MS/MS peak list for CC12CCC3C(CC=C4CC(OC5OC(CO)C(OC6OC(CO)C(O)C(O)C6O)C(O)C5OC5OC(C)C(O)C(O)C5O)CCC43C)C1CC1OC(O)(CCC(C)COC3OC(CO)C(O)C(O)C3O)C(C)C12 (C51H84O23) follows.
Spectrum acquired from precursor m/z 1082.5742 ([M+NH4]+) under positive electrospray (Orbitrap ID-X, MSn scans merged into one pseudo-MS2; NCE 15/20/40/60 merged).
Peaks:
Product m/z | int | assignment
----- | ----- | -----
71.049 | 20 | C4H7O+
85.028 | 45 | C4H5O2+
91.054 | 13 | 
129.054 | 60 | C6H9O3+
145.049 | 14 | C6H9O4+
147.065 | 37 | C6H11O4+
157.101 | 16 | 
167.107 | 26 | 
253.195 | 35 | 
271.206 | 59 | 
273.097 | 21 | C12H17O7+
309.119 | 48 | 
397.310 | 25 | 
415.321 | 100 | 
577.372 | 15 | C33H53O8+
1047.536 | 12 | C51H83O22+
